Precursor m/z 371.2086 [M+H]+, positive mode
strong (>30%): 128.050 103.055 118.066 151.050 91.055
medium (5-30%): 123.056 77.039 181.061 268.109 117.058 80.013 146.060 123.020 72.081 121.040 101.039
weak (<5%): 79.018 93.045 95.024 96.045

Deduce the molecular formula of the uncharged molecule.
C20H26N4O3
Note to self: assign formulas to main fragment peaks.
128.050 C9H6N+; 118.066 C8H8N+; 103.055 C8H7+
Number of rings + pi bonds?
10
In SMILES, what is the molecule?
COCCn1nc(C(=O)NCC(c2ccccc2)N2CCCC2)ccc1=O
MS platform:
Bruker timsTOF Pro 2
Which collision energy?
60 eV
Collision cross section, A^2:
191.6
